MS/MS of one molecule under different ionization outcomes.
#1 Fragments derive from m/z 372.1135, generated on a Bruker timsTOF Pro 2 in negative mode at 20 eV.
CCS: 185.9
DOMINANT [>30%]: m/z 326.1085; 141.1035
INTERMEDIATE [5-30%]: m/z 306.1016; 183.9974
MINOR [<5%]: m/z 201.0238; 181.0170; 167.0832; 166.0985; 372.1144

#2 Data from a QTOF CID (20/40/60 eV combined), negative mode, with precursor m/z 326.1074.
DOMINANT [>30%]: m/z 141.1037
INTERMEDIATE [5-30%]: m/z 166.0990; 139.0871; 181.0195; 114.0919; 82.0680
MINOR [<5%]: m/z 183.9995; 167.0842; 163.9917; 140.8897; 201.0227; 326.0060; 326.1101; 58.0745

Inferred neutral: 327.1153 from 372.1135 as [M+HCOO]-, 327.1147 from 326.1074 as [M-H]-
What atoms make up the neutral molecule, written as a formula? C15H19ClFN3O2
Key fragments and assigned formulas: from the [M-H]- precursor, 166.0990 C8H12N3O-, 141.1037 C7H13N2O-, 139.0871 C7H11N2O-, 114.0919 C6H12NO-, 82.0680 C5H8N-
Enter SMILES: c1(CNC(=O)NC2CCCC2C(=O)NC)ccc(Cl)cc1F
